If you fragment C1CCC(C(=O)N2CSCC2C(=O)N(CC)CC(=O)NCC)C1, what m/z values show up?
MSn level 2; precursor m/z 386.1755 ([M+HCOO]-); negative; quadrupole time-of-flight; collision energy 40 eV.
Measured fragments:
112.0771 56 C6H10NO-
129.1039 31 C6H13N2O-
140.1057 9
152.0595 23 C7H8N2O2-
155.1450 3
164.0731 20 C9H10NO2-
181.0978 100 C9H13N2O2-
198.1256 8 C9H16N3O2-
199.0659 5
209.1284 6 C11H17N2O2-
294.1812 43 C15H24N3O3-
339.1048 5
CCS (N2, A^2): 187.8
